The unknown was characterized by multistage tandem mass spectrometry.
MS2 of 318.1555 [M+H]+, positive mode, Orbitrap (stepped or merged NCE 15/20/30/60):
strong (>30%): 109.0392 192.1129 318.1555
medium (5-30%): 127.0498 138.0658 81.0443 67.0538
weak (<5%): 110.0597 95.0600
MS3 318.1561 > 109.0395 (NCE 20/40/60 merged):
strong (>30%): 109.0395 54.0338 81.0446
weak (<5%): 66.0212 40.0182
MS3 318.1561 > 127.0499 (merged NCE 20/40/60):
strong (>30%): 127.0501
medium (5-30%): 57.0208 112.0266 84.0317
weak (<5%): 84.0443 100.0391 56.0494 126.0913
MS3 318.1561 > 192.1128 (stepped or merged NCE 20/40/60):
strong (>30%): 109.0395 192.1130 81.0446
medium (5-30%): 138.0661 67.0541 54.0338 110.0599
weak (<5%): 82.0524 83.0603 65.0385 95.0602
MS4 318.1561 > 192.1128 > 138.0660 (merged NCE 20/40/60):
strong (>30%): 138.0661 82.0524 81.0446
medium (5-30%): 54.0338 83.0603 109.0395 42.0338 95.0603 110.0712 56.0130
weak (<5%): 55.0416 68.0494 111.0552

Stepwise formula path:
C15H20N5O3+ -(C10H15N3O2)-> C5H5N2O+
C15H20N5O3+ -(C10H13N3O)-> C5H7N2O2+
C15H20N5O3+ -(C5H6N2O2)-> C10H14N3O+ -(C4H6)-> C6H8N3O+
Question: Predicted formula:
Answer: C15H19N5O3
Question: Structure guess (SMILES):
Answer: COc1cnc(OC2CCN(C(=O)c3cncn3C)CC2)nc1
